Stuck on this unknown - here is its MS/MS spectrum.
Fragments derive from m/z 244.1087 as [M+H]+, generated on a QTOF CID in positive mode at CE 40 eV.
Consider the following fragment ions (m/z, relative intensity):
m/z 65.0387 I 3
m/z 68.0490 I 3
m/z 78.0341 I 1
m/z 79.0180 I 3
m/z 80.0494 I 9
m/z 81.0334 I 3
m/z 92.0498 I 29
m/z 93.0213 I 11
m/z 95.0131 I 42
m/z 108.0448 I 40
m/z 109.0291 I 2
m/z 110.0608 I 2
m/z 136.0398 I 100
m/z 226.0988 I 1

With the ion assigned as [M+H]+, the free molecule has mass 244.1087 - 1.0073 = 243.1014.
Accurate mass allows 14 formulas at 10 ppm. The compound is C13H13N3O2 (+2.7 ppm, 9 rings plus double bonds).
MS2 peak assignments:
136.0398 C7H6NO2+, loss of C6H8N2
108.0448 C6H6NO+, loss of C7H8N2O
93.0213 C5H3NO+, loss of C8H11N2O
92.0498 C6H6N+, loss of C7H8N2O2
80.0494 C5H6N+, loss of C8H8N2O2
Product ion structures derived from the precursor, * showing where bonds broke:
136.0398 *C(=O)c1ccc(OC)nc1
108.0448 *c1ccc(OC)nc1
93.0213 *Oc1ccc(*)cn1
92.0498 *c1cc(C)ccn1
Conclusion: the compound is COc1ccc(C(=O)Nc2cc(C)ccn2)cn1, formula C13H13N3O2.
